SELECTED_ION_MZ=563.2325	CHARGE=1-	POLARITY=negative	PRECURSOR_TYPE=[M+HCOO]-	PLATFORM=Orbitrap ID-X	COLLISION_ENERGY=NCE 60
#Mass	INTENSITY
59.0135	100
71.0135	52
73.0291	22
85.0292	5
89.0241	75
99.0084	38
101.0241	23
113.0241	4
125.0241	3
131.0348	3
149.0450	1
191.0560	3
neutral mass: 518.2363
candidate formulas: C23H39ClN4O5S (+2.6 ppm), C22H39N4O6PS (+2.9 ppm), C24H38O12 (-3.9 ppm), C27H39N2O4PS (-4.9 ppm); 150 CHNOPSFCl formulas within 5 ppm
formula: C24H38O12
diagnostic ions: 113.0241 = hexuronic-acid or hexose ring fragment; 59.0135 = acetate or sugar cross-ring ion
smiles: CC(=O)C=C=C1C(C)(C)CC(O)CC1(C)OC1OC(COC2OCC(O)(CO)C2O)C(O)C(O)C1O
